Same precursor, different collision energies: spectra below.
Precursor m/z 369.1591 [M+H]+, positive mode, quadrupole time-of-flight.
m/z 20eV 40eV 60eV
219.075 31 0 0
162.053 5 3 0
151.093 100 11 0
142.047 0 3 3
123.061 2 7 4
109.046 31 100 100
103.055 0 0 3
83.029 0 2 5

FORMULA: C19H20F4N2O
SMILES: CC(C)C(NCC(=O)Nc1ccccc1C(F)(F)F)c1ccc(F)cc1
